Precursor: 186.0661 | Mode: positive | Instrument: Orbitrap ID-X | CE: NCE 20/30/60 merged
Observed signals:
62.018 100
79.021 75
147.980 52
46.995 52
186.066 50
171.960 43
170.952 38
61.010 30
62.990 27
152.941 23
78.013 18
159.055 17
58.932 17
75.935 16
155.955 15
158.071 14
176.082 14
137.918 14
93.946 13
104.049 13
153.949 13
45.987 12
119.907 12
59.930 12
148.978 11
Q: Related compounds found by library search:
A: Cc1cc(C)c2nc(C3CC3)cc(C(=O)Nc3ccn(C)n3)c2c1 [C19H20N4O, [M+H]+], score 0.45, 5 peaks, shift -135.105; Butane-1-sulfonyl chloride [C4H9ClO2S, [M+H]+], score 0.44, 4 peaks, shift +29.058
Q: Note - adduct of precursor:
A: [M+H-H2O]+
Q: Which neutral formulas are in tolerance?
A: C10H9N3O2 (-0.4 ppm), C7H13ClF3N (+2.6 ppm), C5H10ClN7 (+3.8 ppm), C5H12F3N3S (-5.0 ppm)
Q: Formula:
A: C10H9N3O2
Q: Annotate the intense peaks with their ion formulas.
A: 158.071 C9H8N3+
Q: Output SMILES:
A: Cn1cc(-c2ncccc2C(=O)O)cn1
